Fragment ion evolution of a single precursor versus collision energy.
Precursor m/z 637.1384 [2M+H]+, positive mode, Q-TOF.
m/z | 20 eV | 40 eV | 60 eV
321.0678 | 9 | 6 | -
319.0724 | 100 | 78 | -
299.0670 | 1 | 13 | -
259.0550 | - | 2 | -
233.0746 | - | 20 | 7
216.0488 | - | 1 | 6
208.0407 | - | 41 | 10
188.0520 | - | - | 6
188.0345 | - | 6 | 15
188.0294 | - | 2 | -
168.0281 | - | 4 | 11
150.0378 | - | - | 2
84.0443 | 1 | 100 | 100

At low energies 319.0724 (C13H14F3N2O2S+) dominates the spectrum; 84.0443 (C4H6NO+) does so at high energies.
Question: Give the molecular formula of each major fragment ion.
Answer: 319.0724 C13H14F3N2O2S+, 168.0281 C8H7FNS+, 84.0443 C4H6NO+
Question: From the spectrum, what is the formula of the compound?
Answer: C13H13F3N2O2S
Question: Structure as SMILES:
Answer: Cc1ccc(NC(=O)C2CCC(=O)N2)c(SC(F)(F)F)c1
Question: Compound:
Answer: N-{4-methyl-2-[(trifluoromethyl)sulfanyl]phenyl}-5-oxopyrrolidine-2-carboxamide
